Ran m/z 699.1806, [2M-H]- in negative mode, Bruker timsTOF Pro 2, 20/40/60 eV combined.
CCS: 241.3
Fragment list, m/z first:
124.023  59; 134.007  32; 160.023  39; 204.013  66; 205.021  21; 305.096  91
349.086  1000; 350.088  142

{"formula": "C16H18N2O5S", "smiles": "O=C(O)CC1CN(C(=O)CC2Sc3ccccc3NC2=O)CCO1"}
